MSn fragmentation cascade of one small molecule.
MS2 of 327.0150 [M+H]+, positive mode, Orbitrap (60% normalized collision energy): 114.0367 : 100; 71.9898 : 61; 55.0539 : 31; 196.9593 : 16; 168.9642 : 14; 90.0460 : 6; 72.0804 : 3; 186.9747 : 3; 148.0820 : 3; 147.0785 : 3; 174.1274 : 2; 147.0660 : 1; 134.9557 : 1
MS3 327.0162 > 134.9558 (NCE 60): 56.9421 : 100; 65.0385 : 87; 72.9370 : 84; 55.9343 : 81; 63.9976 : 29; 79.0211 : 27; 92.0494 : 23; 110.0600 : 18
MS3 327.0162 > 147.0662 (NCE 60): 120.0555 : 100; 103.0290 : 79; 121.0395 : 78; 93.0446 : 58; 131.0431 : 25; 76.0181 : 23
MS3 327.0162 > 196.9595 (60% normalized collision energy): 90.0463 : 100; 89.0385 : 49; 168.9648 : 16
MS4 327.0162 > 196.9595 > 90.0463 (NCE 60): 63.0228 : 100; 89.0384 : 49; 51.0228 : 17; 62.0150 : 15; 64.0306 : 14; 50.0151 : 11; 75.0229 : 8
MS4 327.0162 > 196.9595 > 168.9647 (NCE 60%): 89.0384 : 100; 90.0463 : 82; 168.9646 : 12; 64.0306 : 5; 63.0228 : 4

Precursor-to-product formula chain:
C13H16BrN2OS+ -(C5H10N2S)-> C8H6BrO+ -(CBrO)-> C7H6+
C13H16BrN2OS+ -(C5H10N2S)-> C8H6BrO+ -(CO)-> C7H6Br+
{"formula": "C13H15BrN2OS", "smiles": "Cc1ccc(C(=O)NC(=S)N2CCCC2)cc1Br"}
